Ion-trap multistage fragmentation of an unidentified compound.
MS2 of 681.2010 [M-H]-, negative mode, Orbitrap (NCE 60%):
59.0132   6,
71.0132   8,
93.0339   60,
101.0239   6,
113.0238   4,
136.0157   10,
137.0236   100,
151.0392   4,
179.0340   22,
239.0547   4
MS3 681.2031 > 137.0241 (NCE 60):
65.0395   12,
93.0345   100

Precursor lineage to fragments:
C31H37O17- -(C24H32O14)-> C7H5O3-
Elemental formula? C31H38O17. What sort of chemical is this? Hydroxycinnamic acids and derivatives. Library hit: Tenuifoliside A. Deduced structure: COc1cc(C=CC(=O)OC2C(O)C(CO)OC2(CO)OC2OC(COC(=O)c3ccc(O)cc3)C(O)C(O)C2O)cc(OC)c1OC. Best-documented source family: Polygalaceae.
